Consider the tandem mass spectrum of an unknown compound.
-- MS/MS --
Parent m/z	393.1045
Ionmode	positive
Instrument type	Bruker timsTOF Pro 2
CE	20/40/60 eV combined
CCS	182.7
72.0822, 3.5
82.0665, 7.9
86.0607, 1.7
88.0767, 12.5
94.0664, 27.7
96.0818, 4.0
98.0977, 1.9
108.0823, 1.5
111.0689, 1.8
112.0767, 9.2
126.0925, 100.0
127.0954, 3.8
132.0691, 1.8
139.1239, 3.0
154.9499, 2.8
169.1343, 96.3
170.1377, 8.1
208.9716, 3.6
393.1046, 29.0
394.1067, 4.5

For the [M+H]+ case the neutral comes to 393.1045 - 1.0073 = 392.0972 Da.
The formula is C16H21BrN6O (+3.1 ppm, RDBE 9).
Taking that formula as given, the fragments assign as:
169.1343 C9H17N2O+, loss of C7H5BrN4
126.0925 C7H12NO+, loss of C9H10BrN5
112.0767 C6H10NO+, loss of C10H12BrN5
96.0818 C6H10N+, loss of C10H12BrN5O
94.0664 C6H8N+, loss of C10H14BrN5O
88.0767 C4H10NO+, loss of C12H12BrN5
82.0665 C5H8N+, loss of C11H14BrN5O
Which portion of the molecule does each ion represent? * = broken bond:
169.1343 *CN1CCOC2CCN(C)CC21
126.0925 *COC1CCN(C)CC1*
112.0767 *OC1CCN(C)CC1*
96.0818 *C1CCN(C)CC1*
Output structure CN1CCC2OCCN(Cc3nnnn3-c3ccccc3Br)C2C1, formula C16H21BrN6O.
